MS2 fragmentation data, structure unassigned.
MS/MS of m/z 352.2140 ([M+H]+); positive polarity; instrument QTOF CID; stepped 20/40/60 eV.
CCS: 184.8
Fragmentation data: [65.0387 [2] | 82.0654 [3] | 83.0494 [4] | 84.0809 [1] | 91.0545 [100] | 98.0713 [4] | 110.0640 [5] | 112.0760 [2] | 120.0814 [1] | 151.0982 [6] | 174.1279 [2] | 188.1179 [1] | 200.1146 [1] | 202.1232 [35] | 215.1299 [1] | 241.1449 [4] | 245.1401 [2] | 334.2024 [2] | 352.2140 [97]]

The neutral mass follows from [M+H]+ as 352.2140 - 1.0073 = 351.2067 Da.
Accurate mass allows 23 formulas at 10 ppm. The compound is C20H25N5O (+2.3 ppm, 11 rings plus double bonds).
Annotated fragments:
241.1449 C14H17N4+, loss of C6H9NO
202.1232 C13H16NO+, loss of C7H10N4
151.0982 C7H11N4+, loss of C13H15NO
98.0713 C4H8N3+, loss of C16H18N2O
91.0545 C7H7+, loss of C13H19N5O; benzyl/tropylium
83.0494 C5H7O+, loss of C15H19N5
82.0654 C5H8N+, loss of C15H18N4O
Result: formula C20H25N5O, SMILES Cc1cc(NC(=O)C2CN(Cc3ccccc3)CC2C)nn1CCC#N
